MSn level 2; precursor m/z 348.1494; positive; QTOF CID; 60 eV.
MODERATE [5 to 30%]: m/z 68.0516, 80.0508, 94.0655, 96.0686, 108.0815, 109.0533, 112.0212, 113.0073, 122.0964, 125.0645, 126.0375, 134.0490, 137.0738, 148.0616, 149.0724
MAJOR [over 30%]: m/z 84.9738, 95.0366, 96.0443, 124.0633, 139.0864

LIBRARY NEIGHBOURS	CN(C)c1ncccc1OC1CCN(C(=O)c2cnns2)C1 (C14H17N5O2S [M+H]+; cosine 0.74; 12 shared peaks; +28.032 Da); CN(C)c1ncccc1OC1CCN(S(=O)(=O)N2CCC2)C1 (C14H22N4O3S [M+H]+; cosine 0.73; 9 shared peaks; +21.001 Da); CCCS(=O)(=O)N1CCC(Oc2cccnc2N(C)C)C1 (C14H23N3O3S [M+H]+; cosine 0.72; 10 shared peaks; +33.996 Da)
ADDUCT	[M+H]+
CANDIDATE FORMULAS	C16H21N5O2S (+1.5 ppm), C14H23FN3O4P (+3.2 ppm), C13H22F5N3S (-9.6 ppm); 63 CHNOPSFCl formulas within 10 ppm
FORMULA	C16H21N5O2S
GROUPS	amide, pyridine, pyrrolidine
SMILES	c1(CC)nnsc1C(=O)N1CCC(Oc2cccnc2N(C)C)C1
